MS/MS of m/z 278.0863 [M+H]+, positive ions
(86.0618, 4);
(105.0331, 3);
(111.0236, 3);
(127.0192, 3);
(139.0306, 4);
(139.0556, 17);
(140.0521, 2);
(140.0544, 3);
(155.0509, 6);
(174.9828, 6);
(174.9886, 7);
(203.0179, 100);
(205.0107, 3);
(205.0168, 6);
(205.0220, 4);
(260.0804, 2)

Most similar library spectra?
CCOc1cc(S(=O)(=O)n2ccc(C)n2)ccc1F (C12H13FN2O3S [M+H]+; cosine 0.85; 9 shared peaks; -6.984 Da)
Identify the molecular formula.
C11H16FNO4S
What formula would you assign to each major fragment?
203.0179 C8H8FO3S+; 139.0556 C8H8FO+; 139.0306 C3H9NO3S+
How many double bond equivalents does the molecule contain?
4
Anyone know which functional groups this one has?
alcohol, sulfonamide, benzene ring, aryl fluoride
Structure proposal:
CCOc1cc(S(=O)(=O)NCC(C)O)ccc1F
Assigned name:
3-ethoxy-4-fluoro-N-(2-hydroxypropyl)benzene-1-sulfonamide
Instrument:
Bruker timsTOF Pro 2
Which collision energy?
20 eV
Collision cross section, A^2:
160.9
